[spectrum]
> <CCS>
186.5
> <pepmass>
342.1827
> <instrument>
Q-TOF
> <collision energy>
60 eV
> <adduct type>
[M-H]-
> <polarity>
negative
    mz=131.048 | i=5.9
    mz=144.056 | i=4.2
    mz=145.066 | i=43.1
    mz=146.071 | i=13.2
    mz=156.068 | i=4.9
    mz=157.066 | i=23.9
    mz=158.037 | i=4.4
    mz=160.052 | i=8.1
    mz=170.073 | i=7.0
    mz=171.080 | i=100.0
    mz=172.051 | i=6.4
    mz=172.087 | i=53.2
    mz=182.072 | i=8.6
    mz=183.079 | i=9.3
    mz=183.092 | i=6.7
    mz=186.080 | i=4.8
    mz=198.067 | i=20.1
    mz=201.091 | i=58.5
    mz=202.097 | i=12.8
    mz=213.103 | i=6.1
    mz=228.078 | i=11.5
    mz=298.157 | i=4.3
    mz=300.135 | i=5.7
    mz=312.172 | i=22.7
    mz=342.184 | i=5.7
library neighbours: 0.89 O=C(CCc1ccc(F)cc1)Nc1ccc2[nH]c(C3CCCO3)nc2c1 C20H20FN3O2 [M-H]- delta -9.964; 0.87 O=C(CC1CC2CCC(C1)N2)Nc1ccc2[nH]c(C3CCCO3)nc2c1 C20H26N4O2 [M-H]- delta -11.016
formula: C19H25N3O3
smiles: O=C(CCC1CCCCO1)Nc1ccc2[nH]c(C3CCCO3)nc2c1
